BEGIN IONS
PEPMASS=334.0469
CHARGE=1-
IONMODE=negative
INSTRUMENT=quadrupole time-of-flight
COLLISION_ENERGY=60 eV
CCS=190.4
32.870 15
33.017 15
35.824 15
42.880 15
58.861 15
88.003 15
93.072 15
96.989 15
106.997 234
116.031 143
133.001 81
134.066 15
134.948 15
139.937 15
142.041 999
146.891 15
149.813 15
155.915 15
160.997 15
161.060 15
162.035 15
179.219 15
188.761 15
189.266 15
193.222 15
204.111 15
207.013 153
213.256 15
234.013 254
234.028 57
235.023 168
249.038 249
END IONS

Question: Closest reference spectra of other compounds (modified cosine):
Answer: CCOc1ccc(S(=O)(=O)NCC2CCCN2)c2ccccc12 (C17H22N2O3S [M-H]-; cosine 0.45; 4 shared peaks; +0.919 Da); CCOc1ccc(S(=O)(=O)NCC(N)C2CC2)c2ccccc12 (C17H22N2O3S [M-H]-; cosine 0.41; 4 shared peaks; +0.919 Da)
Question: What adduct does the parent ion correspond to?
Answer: [M-H]-
Question: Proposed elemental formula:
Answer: C15H11F2N3O2S
Question: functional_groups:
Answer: carboxylic acid; benzene ring; pyrazole; thiazole
Question: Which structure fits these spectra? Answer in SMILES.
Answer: Cn1cc(C=Cc2nc3ccc(C(=O)O)cc3s2)c(C(F)F)n1
